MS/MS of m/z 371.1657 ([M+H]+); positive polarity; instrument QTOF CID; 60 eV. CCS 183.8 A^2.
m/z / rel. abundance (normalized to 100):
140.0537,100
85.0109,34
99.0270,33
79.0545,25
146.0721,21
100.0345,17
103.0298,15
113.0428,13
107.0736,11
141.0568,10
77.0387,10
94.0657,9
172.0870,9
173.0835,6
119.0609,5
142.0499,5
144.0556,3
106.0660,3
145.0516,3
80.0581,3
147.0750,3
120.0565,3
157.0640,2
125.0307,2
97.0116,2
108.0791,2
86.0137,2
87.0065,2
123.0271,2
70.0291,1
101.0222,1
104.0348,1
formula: C18H22N6OS
smiles: CC(C)c1csc(CNC(=O)N2CCN(c3ccc(C#N)cn3)CC2)n1
